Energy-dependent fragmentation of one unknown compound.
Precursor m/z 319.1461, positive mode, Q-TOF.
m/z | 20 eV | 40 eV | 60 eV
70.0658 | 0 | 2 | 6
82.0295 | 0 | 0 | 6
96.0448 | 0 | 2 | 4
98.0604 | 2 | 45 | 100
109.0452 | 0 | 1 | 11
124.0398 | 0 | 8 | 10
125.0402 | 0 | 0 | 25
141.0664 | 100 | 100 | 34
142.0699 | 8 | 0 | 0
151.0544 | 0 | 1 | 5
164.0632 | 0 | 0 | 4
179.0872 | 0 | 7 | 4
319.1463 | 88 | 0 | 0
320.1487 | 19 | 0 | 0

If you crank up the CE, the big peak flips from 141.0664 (C6H9N2O2+) to 98.0604 (C5H8NO+).
State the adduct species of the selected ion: [M+H]+
Product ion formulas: 141.0664 C6H9N2O2+; 125.0402 C7H6FO+; 109.0452 C7H6F+; 98.0604 C5H8NO+
What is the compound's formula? C17H19FN2O3
Report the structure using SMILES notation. CC1(C)CC(NC(=O)c2oc(C)nc2C)c2ccc(F)cc2O1
Name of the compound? N-(7-fluoro-2,2-dimethyl-3,4-dihydro-2H-1-benzopyran-4-yl)-2,4-dimethyl-1,3-oxazole-5-carboxamide
